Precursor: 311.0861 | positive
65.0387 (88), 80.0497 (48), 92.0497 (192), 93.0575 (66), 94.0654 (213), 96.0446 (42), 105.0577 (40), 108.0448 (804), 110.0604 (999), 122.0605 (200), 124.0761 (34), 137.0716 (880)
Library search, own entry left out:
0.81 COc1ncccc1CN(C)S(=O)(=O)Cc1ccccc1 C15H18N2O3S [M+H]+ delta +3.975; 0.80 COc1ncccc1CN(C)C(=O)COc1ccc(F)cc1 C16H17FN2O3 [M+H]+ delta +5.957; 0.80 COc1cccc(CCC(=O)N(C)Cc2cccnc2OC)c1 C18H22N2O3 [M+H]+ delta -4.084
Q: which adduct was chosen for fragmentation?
[M+H]+
Formula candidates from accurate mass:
C14H15FN2O3S (+0.3 ppm), C8H15ClN6O5 (-1.4 ppm), C13H17ClF2O4 (+1.5 ppm), C22H11FO (-1.8 ppm), C8H18Cl2F2N4O2 (+4.3 ppm); 34 CHNOPSFCl formulas within 5 ppm
Deduce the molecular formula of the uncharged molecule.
C14H15FN2O3S
Deduced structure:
c1(S(=O)(=O)N(C)Cc2cccnc2OC)ccccc1F
Common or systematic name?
2-FLUORO-N-[(2-METHOXYPYRIDIN-3-YL)METHYL]-N-METHYLBENZENE-1-SULFONAMIDE
MS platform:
Orbitrap ID-X
Energy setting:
NCE 60%
